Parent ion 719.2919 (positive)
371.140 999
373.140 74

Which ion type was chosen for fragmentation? [2M+Na]+. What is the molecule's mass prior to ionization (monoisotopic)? 348.1508. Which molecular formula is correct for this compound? C18H24N2O3S. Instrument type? Bruker timsTOF Pro 2. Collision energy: 20 eV. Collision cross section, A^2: 256.4.
